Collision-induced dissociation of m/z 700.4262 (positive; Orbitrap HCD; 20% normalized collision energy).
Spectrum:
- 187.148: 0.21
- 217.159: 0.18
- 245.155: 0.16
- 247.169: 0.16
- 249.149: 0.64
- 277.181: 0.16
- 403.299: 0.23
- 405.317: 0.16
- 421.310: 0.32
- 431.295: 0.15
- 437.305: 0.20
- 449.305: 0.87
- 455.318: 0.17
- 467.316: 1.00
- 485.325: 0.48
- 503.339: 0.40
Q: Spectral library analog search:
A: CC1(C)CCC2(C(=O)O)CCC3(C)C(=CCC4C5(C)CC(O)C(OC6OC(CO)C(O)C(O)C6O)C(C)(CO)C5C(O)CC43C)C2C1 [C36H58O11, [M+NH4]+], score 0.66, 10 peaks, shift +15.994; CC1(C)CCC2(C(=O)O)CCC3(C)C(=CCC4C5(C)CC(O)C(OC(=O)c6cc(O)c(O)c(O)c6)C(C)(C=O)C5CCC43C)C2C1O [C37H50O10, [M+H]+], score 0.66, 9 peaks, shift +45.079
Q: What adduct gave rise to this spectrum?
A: [M+NH4]+
Q: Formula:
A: C36H58O12
Q: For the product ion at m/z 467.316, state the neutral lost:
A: C6H19NO8
Q: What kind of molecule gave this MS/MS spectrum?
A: Triterpenoids
Q: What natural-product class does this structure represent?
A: Terpenoids > Triterpenoids
Q: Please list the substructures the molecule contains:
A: ester, alcohol, glycoside
Q: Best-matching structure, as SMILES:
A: CC12CC(O)C3C(C)(CO)C(O)C(O)CC3(C)C1CC=C1C3C(O)C(C)(C)CCC3(C(=O)OC3OC(CO)C(O)C(O)C3O)CCC12C
Q: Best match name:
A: Combreglucoside
Q: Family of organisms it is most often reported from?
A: Combretaceae
